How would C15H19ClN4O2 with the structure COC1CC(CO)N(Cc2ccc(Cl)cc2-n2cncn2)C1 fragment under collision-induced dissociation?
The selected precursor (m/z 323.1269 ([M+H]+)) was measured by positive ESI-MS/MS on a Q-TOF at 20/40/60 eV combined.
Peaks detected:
- 101.0387 | 43;
- 102.0341 | 25;
- 102.0464 | 60;
- 103.0422 | 106;
- 129.0451 | 26;
- 129.0576 | 24;
- 130.0529 | 93;
- 157.0639 | 999;
- 165.0215 | 58;
- 192.0327 | 542;
- 323.1277 | 617
CCS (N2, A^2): 170.9
